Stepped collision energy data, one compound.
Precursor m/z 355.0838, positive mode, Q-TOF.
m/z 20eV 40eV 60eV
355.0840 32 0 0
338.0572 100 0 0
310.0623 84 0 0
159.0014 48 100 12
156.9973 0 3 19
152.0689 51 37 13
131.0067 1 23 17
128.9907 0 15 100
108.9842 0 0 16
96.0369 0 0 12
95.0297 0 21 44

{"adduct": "[M+H]+", "fragments": "338.0572 C14H13ClF4NO2+, 310.0623 C13H13ClF4NO+, 152.0689 C6H9F3N+, 108.9842 C6H2Cl+, 95.0297 C6H4F+", "formula": "C14H15ClF4N2O2", "smiles": "NC1CCC(C(F)(F)F)N(C(=O)COc2ccc(F)cc2Cl)C1"}
